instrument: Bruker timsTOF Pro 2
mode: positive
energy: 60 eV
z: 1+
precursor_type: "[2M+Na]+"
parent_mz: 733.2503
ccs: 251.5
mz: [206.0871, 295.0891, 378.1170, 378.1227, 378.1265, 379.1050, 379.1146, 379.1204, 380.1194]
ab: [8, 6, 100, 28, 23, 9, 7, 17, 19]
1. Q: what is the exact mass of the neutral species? 355.1314
2. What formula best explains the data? C14H21N5O4S
